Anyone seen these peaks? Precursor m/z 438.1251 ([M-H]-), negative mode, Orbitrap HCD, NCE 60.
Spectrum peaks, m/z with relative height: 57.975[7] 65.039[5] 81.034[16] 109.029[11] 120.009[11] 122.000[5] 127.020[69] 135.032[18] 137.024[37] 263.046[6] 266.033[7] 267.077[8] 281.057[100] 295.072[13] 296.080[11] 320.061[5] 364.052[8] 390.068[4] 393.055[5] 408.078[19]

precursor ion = C21H20N5O4S-
formula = C21H21N5O4S
rdbe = 14
groups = amide; methoxy; benzene ring
smiles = CCc1nnc2sc(-c3ccc(NC(=O)c4cc(OC)c(OC)c(OC)c4)cc3)nn12
name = N-[4-(3-ethyl[1,2,4]triazolo[3,4-b][1,3,4]thiadiazol-6-yl)phenyl]-3,4,5-trimethoxybenzamide
